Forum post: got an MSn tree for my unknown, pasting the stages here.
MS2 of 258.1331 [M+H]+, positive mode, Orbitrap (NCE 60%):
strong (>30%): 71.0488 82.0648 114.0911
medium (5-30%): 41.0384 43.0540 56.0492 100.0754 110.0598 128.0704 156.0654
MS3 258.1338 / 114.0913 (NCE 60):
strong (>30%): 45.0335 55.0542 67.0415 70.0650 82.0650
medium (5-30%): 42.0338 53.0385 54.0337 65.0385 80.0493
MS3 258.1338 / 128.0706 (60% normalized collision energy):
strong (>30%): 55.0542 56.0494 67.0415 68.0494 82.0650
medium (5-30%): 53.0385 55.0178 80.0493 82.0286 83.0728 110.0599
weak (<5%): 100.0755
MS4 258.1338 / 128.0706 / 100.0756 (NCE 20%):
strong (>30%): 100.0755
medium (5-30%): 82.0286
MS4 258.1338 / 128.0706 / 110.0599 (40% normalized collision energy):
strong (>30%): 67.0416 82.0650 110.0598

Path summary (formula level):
C12H20NO5+, minus C6H8O4 gives C6H12NO+
C12H20NO5+, minus C6H10O3 gives C6H10NO2+, minus CO gives C5H10NO+
C12H20NO5+, minus C6H10O3 gives C6H10NO2+, minus H2O gives C6H8NO+
- State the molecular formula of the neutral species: C12H19NO5
- Assigned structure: COCC1(C(=O)O)CCCN1C(=O)C1CCCO1
